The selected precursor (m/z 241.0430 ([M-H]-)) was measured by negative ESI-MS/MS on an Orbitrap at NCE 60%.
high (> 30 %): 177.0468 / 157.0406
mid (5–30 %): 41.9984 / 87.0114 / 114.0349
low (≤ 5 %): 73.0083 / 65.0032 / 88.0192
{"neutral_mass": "242.0503", "candidate_formulas": "C10H8F2N2O3 (-0.1 ppm), C7H13Cl2FN4 (+0.6 ppm), C12H12ClFO2 (-2.9 ppm); 13 CHNOPSFCl formulas within 5 ppm", "formula": "C10H8F2N2O3", "fragments": "177.0468 C9H6FN2O-; 157.0406 C9H5N2O-; 41.9984 CNO-", "groups": "carboxylic acid; urea; benzene ring; aryl fluoride", "smiles": "O=C(O)c1cc(N2CCNC2=O)c(F)cc1F"}
